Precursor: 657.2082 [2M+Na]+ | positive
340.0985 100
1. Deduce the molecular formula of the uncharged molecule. C15H13F2N5O
2. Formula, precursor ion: C30H26F4N10NaO2+
3. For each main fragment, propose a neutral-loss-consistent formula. 340.0985 C15H13F2N5NaO+
4. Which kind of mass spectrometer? Bruker timsTOF Pro 2
5. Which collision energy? 40 eV
6. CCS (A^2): 229.6
